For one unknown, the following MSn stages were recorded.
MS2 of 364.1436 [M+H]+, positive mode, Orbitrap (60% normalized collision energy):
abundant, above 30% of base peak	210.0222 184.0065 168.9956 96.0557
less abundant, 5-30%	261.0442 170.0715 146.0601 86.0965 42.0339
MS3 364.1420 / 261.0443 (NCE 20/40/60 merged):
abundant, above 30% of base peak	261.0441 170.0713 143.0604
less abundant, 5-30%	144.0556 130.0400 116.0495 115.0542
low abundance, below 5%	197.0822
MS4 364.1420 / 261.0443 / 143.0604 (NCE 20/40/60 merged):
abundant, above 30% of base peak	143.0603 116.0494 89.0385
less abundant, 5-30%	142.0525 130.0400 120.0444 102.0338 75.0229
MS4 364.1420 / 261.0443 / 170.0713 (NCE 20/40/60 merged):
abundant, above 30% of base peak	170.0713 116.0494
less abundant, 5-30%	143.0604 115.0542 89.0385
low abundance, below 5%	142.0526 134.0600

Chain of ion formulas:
C16H22N5O3S+, minus C5H13NO gives C11H9N4O2S+
Identify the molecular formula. C16H21N5O3S
Structure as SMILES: O=C(NCCn1cncn1)c1ccccc1S(=O)(=O)N1CCCCC1
